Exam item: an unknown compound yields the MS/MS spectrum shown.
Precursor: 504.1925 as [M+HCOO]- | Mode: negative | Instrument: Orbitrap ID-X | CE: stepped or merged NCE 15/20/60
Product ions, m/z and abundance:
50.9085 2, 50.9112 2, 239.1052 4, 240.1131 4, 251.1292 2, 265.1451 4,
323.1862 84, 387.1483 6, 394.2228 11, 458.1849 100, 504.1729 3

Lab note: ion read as [M+HCOO]-, so M = 504.1925 - 44.9982 = 459.1943 Da.
Accurate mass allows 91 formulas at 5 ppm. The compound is C22H29N5O4S (+0.6 ppm, 11 rings plus double bonds).
Interpretation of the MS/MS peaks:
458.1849 C22H28N5O4S-, loss of formic acid from the adduct (CH2O2)
387.1483 C19H23N4O3S-, loss of C4H7NO3
Which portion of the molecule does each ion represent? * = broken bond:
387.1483 *Nc1ccc(-c2nc(N3CCOCC3C)c3c(n2)C(C)(C)S(=O)(=O)C3)cc1
ID: CCNC(=O)Nc1ccc(-c2nc(N3CCOCC3C)c3c(n2)C(C)(C)S(=O)(=O)C3)cc1  FORMULA: C22H29N5O4S
